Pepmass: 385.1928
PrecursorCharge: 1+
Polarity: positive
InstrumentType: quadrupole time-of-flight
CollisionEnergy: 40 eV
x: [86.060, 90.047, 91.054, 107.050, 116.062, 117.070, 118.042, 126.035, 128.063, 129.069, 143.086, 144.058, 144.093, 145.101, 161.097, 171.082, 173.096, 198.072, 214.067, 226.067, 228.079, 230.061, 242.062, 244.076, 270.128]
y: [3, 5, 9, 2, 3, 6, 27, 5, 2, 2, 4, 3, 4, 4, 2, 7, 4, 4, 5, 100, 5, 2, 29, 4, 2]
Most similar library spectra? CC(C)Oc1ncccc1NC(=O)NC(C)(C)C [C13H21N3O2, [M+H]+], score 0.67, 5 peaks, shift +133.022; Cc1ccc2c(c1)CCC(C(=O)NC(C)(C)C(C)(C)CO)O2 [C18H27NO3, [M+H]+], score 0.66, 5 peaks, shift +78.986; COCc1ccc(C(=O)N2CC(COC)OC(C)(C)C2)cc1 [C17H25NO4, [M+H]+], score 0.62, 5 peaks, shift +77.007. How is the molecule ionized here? [M+H]+. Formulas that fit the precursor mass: C22H25FN2O3 (+1.6 ppm), C14H32N4O4S2 (-2.5 ppm), C17H23F3N6O (-7.9 ppm), C18H21FN8O (+8.6 ppm), C27H25FO (-8.9 ppm); 79 CHNOPSFCl formulas within 10 ppm. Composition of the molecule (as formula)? C22H25FN2O3. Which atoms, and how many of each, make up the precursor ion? C22H26FN2O3+. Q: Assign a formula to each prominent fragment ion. 242.062 C14H9FNO2+, 226.067 C14H9FNO+, 117.070 C9H9+, 91.054 C7H7+, 90.047 C7H6+. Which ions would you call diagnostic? 91.054 = benzyl/tropylium. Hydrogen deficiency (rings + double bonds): 11. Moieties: amide, tertiary amine, benzene ring, morpholine, aryl fluoride. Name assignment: N-[2-(cyclopropylmethoxy)-5-fluorophenyl]-4-[(morpholin-4-yl)methyl]benzamide. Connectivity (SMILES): O=C(Nc1cc(F)ccc1OCC1CC1)c1ccc(CN2CCOCC2)cc1.
